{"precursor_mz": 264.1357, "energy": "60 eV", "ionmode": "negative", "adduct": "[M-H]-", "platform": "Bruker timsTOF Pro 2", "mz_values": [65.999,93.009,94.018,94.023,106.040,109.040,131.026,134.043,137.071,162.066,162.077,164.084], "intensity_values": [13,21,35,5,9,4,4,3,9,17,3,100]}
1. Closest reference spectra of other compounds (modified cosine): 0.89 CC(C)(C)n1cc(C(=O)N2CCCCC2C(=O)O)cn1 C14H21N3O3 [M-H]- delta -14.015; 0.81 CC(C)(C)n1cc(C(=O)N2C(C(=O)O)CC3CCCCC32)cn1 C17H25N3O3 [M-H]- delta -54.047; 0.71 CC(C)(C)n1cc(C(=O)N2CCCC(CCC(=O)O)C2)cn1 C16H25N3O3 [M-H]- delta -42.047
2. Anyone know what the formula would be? C13H19N3O3
3. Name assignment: (2R)-1-(1-tert-butyl-1H-pyrazole-4-carbonyl)pyrrolidine-2-carboxylic acid
4. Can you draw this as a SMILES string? CC(C)(C)n1cc(C(=O)N2CCCC2C(=O)O)cn1
